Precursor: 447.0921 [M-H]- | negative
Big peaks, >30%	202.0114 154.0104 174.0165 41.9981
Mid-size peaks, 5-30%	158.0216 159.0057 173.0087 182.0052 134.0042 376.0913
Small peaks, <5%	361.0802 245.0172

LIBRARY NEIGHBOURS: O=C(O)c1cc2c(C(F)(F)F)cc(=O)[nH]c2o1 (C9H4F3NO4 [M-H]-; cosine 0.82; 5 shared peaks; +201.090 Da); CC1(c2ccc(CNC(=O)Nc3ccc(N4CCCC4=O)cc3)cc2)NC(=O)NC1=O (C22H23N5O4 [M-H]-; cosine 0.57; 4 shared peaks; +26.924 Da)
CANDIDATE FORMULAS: C20H15F3N4O5 (-0.2 ppm), C27H22Cl2O2 (-0.7 ppm), C12H19F3N6O7S (+1.3 ppm), C12H20Cl2F6N6O (+3.1 ppm), C27H17N2O3P (+3.8 ppm); 174 CHNOPSFCl formulas within 5 ppm
FORMULA: C20H15F3N4O5
PRECURSOR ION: C20H14F3N4O5-
FRAGMENTS: 376.0913 C18H13F3N3O3-, 361.0802 C18H12F3N2O3-, 182.0052 C8H2F2NO2-, 41.9981 CNO-
DIAGNOSTIC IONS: 41.9981 = cyanate
SMILES: CC1(c2ccc(CNC(=O)c3cc4c(C(F)(F)F)cc(=O)[nH]c4o3)cc2)NC(=O)NC1=O
INSTRUMENT: Orbitrap ID-X
COLLISION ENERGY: NCE 60
